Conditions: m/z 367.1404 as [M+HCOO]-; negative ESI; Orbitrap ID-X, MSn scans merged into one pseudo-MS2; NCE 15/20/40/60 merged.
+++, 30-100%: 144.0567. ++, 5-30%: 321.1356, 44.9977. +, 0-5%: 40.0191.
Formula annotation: C18H18N4O2
Structure, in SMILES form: COc1ccc(C(=O)NCCn2ccnc2-c2cccnc2)cc1
